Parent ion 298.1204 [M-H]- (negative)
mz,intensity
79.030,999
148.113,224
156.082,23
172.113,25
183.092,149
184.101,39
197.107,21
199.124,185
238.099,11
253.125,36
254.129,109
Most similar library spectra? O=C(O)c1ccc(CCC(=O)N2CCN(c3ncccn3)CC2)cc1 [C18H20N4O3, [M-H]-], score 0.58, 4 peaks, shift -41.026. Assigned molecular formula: C16H17N3O3. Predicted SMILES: CC(C)(C)c1ccc(NC(=O)c2cnc(C(=O)O)cn2)cc1. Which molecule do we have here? 5-[(4-tert-butylphenyl)carbamoyl]pyrazine-2-carboxylic acid. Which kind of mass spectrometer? Bruker timsTOF Pro 2. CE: 40 eV. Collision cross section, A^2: 188.1.
